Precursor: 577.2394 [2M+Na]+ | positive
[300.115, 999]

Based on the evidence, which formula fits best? C14H19N3OS
What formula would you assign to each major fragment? 300.115 C14H19N3NaOS+
Instrument: Bruker timsTOF Pro 2
Which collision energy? 60 eV
CCS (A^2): 234.2
